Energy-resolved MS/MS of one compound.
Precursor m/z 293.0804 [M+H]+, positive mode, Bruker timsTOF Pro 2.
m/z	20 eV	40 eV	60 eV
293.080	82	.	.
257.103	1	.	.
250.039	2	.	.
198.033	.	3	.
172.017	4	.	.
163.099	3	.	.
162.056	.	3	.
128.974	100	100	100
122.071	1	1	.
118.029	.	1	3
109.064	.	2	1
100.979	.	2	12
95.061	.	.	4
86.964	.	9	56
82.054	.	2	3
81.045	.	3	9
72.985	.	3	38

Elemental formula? C13H13ClN4O2
Identify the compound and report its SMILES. O=C(c1ccoc1Cl)N1CCN(c2cnccn2)CC1
